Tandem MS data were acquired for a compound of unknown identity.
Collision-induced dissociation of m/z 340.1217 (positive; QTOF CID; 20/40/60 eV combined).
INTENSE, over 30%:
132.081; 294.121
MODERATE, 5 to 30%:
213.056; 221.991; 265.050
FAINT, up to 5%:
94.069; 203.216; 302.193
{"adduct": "[M+H]+", "formula": "C16H21NO5S", "smiles": "O=S(=O)(CC(=O)N1CCc2ccccc2C1C(=O)O)CC(C)C"}
